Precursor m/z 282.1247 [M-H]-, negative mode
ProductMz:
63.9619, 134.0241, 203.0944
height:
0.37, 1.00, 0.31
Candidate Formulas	C16H17N3O2 (-0.4 ppm), C7H19FN7O2P (-0.7 ppm), C11H18ClN7 (+2.7 ppm), C10H23Cl2N5 (-3.8 ppm), C11H17F4N3O (+4.2 ppm); 11 CHNOPSFCl formulas within 5 ppm
Formula	C16H17N3O2
Fragments	203.0944 C12H13NO2-; 134.0241 C7H4NO2-
Smiles	c1(Oc2ccc(NC(=O)C3CCCC3)cc2)cnccn1
Instrument	Orbitrap ID-X
Collision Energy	NCE 45
